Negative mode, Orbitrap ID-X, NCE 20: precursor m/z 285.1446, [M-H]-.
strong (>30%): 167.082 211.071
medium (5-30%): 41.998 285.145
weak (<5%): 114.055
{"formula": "C13H22N2O5", "diagnostic_ions": "41.998 = cyanate", "name": "Boc-ala-pro-oh", "smiles": "CC(C)(C)OC(=O)NC(C)C(=O)N1CCCC1C(=O)O"}
